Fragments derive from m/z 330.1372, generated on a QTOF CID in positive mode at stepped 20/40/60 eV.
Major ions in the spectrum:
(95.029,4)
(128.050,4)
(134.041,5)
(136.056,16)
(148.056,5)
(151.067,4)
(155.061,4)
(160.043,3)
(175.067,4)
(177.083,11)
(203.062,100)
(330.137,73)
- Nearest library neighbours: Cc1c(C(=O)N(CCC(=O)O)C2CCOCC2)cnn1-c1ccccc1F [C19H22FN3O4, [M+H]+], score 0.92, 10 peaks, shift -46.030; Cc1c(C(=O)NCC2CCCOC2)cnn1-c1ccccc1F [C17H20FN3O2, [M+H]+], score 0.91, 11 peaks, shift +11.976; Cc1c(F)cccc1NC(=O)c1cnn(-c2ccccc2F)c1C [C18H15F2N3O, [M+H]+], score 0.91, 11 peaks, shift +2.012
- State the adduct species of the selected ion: [M+H]+
- Which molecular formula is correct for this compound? C16H16FN5O2
- Putative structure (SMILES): Cc1c(C(=O)Nc2cnn(CCO)c2)cnn1-c1ccccc1F
- Name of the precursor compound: 1-(2-fluorophenyl)-N-[1-(2-hydroxyethyl)-1H-pyrazol-4-yl]-5-methyl-1H-pyrazole-4-carboxamide
